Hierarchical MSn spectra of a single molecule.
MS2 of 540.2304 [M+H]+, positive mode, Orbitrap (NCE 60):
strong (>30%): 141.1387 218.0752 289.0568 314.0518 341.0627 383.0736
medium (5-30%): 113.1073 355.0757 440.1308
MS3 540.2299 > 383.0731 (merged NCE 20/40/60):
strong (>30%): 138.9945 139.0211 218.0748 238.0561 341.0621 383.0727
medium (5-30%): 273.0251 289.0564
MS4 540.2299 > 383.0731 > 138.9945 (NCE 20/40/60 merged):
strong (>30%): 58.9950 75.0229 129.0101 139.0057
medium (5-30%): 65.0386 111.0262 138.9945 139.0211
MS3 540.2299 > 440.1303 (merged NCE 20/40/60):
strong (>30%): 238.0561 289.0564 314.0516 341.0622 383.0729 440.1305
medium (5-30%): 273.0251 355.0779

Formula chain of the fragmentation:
C27H35ClN7OS+ -(C8H19N3)-> C19H16ClN4OS+
C27H35ClN7OS+ -(C5H12N2)-> C22H23ClN5OS+
Question: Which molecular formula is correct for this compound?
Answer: C27H34ClN7OS
Question: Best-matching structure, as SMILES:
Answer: Cc1sc2c(c1C)C(c1ccc(Cl)cc1)=NC(CC(=O)NCCCN1CCN(C)CC1)c1nnc(C)n1-2
Question: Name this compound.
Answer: JQ-35, (S)-
